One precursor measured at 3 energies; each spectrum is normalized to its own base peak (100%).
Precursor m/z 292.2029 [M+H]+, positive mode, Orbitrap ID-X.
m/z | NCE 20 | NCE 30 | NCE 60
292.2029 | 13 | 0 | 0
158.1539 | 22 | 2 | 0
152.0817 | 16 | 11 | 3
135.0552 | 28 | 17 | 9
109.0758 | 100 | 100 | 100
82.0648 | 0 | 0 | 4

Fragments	158.1539 C9H20NO+, 152.0817 C7H10N3O+, 135.0552 C7H7N2O+, 109.0758 C6H9N2+
Formula	C16H25N3O2
Smiles	Cc1cnccc1NC(=O)NC(C)(CO)C1CCCCC1
